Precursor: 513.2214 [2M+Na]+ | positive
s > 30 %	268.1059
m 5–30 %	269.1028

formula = C13H15N3O2
instrument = Bruker timsTOF Pro 2
collision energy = 20/40 eV combined
ccs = 234.6
